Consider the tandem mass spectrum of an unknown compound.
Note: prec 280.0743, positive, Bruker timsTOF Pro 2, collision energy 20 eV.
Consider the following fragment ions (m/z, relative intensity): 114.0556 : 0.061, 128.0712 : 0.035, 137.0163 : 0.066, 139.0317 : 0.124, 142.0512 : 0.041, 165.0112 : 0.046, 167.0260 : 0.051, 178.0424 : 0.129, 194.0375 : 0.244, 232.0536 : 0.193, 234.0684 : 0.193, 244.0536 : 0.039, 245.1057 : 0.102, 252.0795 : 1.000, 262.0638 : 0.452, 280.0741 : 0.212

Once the [M+H]+ adduct is accounted for, M = 280.0743 - 1.0073 = 279.0670 Da.
Note: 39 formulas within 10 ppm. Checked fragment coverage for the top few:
C14H14ClNO3 +2.9 ppm, 99%
C13H14NO4P +3.5 ppm, 96%
C8H15ClN5O2P +6.6 ppm, 97%
Looks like C14H14ClNO3 is the answer: fragments fit, +2.9 ppm, RDBE 8.
Fragment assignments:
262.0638 C14H13ClNO2+, loss of water (H2O)
252.0795 C13H15ClNO2+, loss of carbon monoxide (CO)
234.0684 C13H13ClNO+, loss of formic acid (or H2O + CO) (CH2O2)
232.0536 C13H11ClNO+, loss of CH4O2
194.0375 C10H9ClNO+, loss of C4H6O2
178.0424 C10H9ClN+, loss of C4H6O3
139.0317 C8H8Cl+, loss of C6H7NO3
Q: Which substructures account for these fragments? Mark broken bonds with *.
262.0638 *C(=O)C1CCN(C(=O)C2Cc3ccc(Cl)cc32)C1
234.0684 *C1CCN(C(=O)C2Cc3ccc(Cl)cc32)C1
232.0536 *C1CCN(C(=O)C2Cc3ccc(Cl)cc32)C1
139.0317 *C1Cc2ccc(Cl)cc21
Taken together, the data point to 1-{4-chlorobicyclo[4.2.0]octa-1,3,5-triene-7-carbonyl}pyrrolidine-3-carboxylic acid (C14H14ClNO3; O=C(O)C1CCN(C(=O)C2Cc3ccc(Cl)cc32)C1).
